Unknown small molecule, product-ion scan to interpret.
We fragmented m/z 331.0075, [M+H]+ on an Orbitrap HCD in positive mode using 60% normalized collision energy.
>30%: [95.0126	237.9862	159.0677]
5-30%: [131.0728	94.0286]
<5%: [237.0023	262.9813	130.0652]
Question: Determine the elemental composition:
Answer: C15H11BrN2O2
Question: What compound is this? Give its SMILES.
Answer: Cc1cc(NC(=O)c2ccco2)c2cc(Br)ccc2n1
